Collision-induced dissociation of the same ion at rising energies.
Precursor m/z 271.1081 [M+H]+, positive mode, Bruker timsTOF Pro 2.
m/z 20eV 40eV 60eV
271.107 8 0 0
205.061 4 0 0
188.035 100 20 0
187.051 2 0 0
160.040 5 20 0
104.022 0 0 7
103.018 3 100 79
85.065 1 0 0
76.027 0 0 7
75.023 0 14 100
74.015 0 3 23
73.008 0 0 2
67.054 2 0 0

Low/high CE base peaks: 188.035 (C10H6NO3+) / 75.023 (C6H3+).
Fragments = 188.035 C10H6NO3+, 160.040 C9H6NO2+, 103.018 C7H3O+, 75.023 C6H3+, 74.015 C6H2+
Formula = C15H14N2O3
Smiles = CN1C(=O)c2ccc(C(=O)N3CC4(CC4)C3)cc2C1=O
